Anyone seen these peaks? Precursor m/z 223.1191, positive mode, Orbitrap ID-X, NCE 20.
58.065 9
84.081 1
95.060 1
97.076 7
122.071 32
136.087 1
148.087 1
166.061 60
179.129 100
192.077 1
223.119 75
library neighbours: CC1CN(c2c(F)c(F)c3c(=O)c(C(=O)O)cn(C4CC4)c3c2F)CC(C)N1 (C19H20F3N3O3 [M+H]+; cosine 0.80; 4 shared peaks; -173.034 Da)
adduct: [M+H]+
neutral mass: 222.1117
formula: C10H14N4O2
precursor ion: C10H15N4O2+
neutral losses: CO2 (carbon dioxide) to 179.129
groups: carboxylic acid; tertiary amine; piperazine
smiles: CN1CCN(c2cnc(C(=O)O)cn2)CC1
